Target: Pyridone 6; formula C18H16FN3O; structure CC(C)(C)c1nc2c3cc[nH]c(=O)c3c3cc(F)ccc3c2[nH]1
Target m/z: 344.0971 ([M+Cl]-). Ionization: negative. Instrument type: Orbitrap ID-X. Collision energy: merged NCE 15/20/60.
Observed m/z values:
strong (>30%): 292.088 [C17H11FN3O-] 308.119 [C18H15FN3O-]
medium (5-30%): 293.096 [C17H12FN3O-]
